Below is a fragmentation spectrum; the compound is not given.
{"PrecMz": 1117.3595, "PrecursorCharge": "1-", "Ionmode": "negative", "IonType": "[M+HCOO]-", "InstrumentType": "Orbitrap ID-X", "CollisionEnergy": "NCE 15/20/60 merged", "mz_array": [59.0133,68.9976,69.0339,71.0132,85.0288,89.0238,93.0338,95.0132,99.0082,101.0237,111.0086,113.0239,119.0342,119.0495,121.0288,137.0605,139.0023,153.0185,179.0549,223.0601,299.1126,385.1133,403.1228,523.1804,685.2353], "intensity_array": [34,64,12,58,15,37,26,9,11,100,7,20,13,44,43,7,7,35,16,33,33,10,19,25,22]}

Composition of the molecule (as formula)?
C48H64O27
Superclass/class:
Lipids and lipid-like molecules > Saccharolipids
Identify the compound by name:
GI-3
Identify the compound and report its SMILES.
CC=C1C(OC2OC(CO)C(O)C(O)C2O)OC=C(C(=O)OC)C1CC(=O)OCC1OC(OCCc2ccc(OC(=O)CC3C(C(=O)OC)=COC(OC4OC(CO)C(O)C(O)C4O)C3=CC)cc2)C(O)C(O)C1O
